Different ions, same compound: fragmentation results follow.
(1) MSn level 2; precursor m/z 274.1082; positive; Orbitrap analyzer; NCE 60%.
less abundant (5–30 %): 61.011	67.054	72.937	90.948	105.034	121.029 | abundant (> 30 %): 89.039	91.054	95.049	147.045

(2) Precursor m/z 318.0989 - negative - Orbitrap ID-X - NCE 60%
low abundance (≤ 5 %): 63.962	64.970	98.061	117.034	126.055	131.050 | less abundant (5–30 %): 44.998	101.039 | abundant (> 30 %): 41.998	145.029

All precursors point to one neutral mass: 273.1009 from 274.1082 as [M+H]+, 273.1007 from 318.0989 as [M+HCOO]-.
Deduce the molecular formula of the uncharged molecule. C15H15NO4
Can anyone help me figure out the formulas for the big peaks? from the [M+HCOO]- precursor, 145.029 C9H5O2-, 101.039 C8H5-, 41.998 CNO-
Output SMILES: O=C(NCC1(O)CCC1)c1cc(=O)c2ccccc2o1
